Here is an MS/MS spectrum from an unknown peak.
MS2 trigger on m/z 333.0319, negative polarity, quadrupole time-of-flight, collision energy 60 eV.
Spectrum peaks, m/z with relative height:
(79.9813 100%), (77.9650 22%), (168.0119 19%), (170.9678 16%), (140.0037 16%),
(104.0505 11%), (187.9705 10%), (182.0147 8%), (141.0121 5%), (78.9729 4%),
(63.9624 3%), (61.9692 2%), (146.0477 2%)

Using [M-H]-, the arithmetic 333.0319 + 1.0073 gives 334.0392 Da for M.
Elemental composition C12H15ClN2O5S (+0.5 ppm, RDBE 6), picked from 114 formulas within 10 ppm.
Fragments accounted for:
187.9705 C7H5ClO2S-, loss of C5H9N2O3
170.9678 C7H4ClOS-, loss of C5H10N2O4
168.0119 C7H6NO2S-, loss of C5H8ClNO3
79.9813 H2NO2S-, loss of C12H12ClNO3
78.9729 HNO2S-, loss of C12H13ClNO3
77.9650 NO2S-, loss of C12H14ClNO3
Fragment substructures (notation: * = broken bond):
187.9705 *c1cc(Cl)c(C)c(S(*)(=O)=O)c1
79.9813 *NS(*)(=O)=O
78.9729 *NS(*)(=O)=O
77.9650 *NS(*)(=O)=O
Answer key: 3-[3-chloro-2-methyl-5-(methylcarbamoyl)benzenesulfonamido]propanoic acid (C12H15ClN2O5S); SMILES O=C(NC)c1cc(Cl)c(C)c(S(=O)(=O)NCCC(=O)O)c1
